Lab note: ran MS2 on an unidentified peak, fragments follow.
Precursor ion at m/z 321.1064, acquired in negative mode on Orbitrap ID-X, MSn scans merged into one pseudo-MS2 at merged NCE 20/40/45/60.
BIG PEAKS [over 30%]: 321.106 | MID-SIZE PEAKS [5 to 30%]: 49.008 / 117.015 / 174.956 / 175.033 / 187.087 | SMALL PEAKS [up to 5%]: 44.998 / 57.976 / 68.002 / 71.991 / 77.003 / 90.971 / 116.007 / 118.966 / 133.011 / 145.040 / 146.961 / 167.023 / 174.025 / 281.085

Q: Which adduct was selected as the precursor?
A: [M-H]-
Q: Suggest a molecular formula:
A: C19H18N2OS
Q: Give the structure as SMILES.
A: CCC(C(=O)Nc1nc(-c2ccccc2)cs1)c1ccccc1
